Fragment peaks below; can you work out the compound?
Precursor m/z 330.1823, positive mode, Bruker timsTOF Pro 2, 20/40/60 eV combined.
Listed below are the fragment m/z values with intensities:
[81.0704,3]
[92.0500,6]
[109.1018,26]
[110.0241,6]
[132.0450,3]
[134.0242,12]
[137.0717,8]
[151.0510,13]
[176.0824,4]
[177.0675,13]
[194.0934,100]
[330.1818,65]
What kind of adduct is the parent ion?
[M+H]+
Formula:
C18H23N3O3
Which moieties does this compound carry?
amide; pyrrolidine
Structure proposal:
NC(=O)c1ncoc1C1C2CC1N(C(=O)C1CCC3(CC1)CC3)C2
Record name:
5-(2-{spiro[2.5]octane-6-carbonyl}-2-azabicyclo[2.1.1]hexan-5-yl)-1,3-oxazole-4-carboxamide
